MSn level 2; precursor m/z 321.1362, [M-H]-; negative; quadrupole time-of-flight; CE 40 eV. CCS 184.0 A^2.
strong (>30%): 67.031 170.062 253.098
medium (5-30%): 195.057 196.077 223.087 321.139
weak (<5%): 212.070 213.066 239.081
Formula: C18H18N4O2
Smiles: CC(Cn1ccnc1)NC(=O)c1ccc(-c2ccccc2)[nH]c1=O
